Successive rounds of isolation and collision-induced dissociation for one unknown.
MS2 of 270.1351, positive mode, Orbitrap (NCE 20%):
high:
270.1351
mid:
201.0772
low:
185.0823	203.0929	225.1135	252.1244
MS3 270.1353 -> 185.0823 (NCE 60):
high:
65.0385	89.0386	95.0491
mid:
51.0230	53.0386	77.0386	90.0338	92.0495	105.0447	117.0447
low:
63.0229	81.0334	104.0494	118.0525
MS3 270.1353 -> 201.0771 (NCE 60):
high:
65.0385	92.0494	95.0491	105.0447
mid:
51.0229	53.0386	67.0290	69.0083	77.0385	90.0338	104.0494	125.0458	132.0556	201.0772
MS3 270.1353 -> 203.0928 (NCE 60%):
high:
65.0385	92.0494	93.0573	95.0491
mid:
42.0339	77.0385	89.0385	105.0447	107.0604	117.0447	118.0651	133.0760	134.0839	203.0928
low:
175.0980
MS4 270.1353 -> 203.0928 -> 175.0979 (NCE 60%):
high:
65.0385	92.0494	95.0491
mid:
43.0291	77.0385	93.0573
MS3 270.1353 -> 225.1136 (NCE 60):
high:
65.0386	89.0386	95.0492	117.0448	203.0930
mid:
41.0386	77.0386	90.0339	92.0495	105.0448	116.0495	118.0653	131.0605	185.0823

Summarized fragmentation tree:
C14H16N5O+ -(C4H7NO)-> C10H9N4+
C14H16N5O+ -(C4H7N)-> C10H9N4O+
C14H16N5O+ -(C4H5N)-> C10H11N4O+ -(CO)-> C9H11N4+
C14H16N5O+ -(CH3NO)-> C13H13N4+
1. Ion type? [M+H]+
2. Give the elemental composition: C14H15N5O
3. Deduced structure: Cc1nc(NC(=O)C(C)(C)C#N)nn1-c1ccccc1
